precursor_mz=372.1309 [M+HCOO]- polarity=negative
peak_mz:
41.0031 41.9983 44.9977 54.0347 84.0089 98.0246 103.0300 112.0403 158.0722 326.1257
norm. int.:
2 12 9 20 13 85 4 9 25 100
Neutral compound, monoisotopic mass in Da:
327.1331
Neutral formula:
C16H17N5O3
Major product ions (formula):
326.1257 C16H16N5O3-; 158.0722 C9H8N3-; 98.0246 C4H4NO2-
Neutral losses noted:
CH2O2 (formic acid from the adduct) to 326.1257
What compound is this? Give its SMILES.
C1(=O)CCC(=O)N1CC(=O)NCc1cc(-c2cccnc2)nn1C
Instrument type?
Orbitrap ID-X, MSn scans merged into one pseudo-MS2
Which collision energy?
merged NCE 15/20/40/60
